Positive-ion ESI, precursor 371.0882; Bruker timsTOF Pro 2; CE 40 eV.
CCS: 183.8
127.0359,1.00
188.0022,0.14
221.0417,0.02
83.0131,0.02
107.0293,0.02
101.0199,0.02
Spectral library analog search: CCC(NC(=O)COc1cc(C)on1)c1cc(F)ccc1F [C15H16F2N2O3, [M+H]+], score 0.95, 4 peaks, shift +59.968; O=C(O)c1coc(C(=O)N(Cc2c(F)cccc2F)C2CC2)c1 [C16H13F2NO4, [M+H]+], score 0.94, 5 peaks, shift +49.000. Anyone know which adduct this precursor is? [M+H]+. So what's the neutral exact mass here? 370.0799. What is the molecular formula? C16H16F2N2O4S. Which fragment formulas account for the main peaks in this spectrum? 188.0022 C6H6NO4S+, 127.0359 C7H5F2+. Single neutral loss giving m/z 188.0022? C10H11F2N. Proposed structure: CNS(=O)(=O)c1cc(C(=O)N(Cc2ccc(F)cc2F)C2CC2)co1. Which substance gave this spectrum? N-cyclopropyl-N-[(2,4-difluorophenyl)methyl]-5-(methylsulfamoyl)furan-3-carboxamide.
